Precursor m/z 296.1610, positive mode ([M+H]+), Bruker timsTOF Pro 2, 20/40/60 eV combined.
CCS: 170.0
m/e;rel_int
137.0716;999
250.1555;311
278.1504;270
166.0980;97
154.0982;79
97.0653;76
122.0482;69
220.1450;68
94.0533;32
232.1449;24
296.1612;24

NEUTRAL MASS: 295.1532
FRAGMENTS: 278.1504 C14H20N3O3+, 250.1555 C13H20N3O2+, 166.0980 C8H12N3O+, 154.0982 C7H12N3O+, 137.0716 C7H9N2O+
FORMULA: C14H21N3O4
GROUPS: carboxylic acid; amide; pyrazole
SMILES: CC(C)c1cc(C(=O)NCC2(C(=O)O)CCOCC2)n[nH]1
